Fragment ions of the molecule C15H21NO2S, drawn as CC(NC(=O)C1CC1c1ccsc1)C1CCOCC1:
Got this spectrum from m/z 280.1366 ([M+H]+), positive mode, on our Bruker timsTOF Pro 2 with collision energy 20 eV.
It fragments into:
280.137(26) C15H22NO2S+ | 168.048(8) C8H10NOS+ | 153.018(6) | 151.022(100) C8H7OS+ | 133.011(2) C8H5S+ | 130.123(22) C7H16NO+ | 123.027(6) C7H7S+ | 113.096(7) C7H13O+ | 95.085(2) C7H11+
Collision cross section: 167.7
